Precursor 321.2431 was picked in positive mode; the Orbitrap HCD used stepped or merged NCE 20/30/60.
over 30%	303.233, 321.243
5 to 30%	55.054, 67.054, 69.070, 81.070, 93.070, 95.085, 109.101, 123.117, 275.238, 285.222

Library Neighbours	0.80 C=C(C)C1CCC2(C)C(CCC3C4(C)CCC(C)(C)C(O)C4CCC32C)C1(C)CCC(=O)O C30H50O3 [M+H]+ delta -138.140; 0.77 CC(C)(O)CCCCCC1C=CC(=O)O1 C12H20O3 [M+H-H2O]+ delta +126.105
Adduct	[M+H]+
Neutral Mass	320.2351
Candidate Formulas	C17H33FO4 (-1.4 ppm), C20H32O3 (+2.1 ppm), C18H34F2S (+2.8 ppm), C15H33ClN4O (+4.8 ppm); 5 CHNOPSFCl formulas within 5 ppm
Formula	C20H32O3
Precursor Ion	C20H33O3+
Neutral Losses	H2O (water) to 303.233, CH2O2 (formic acid (or H2O + CO)) to 275.238
Smiles	CC1=C(CCC(C)CC(=O)O)C2(C)CCCC(C)(C)C2CC1=O
